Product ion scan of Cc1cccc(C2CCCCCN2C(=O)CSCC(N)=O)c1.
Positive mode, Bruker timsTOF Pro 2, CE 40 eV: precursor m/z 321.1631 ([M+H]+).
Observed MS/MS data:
MAJOR [>30%]: 143.0864 [C11H11+], 105.0705 [C8H9+], 131.0865 [C10H11+], 185.1332 | MODERATE [5-30%]: 157.1018 [C12H13+], 202.1600 [C14H20N+], 129.0704 [C10H9+], 171.1175 [C13H15+], 104.0168 [C3H6NOS+], 119.0861 [C9H11+], 128.0620 [C10H8+], 145.1019 [C11H13+], 159.1175 [C12H15+], 142.0777 [C11H10+] | MINOR [<5%]: 190.1600 [C13H20N+], 156.0932 [C12H12+], 155.0860 [C12H11+], 91.0549 [C7H7+], 88.0217 [C3H6NS+], 84.0814 [C5H10N+]
CCS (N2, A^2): 176.6
